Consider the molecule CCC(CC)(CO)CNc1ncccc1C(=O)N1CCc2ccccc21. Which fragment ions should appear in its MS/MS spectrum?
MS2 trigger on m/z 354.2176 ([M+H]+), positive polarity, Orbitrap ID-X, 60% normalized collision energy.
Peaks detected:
mz,intensity
44.049,10
55.054,56
67.054,11
83.085,10
121.039,22
123.055,100
135.055,54
205.133,24
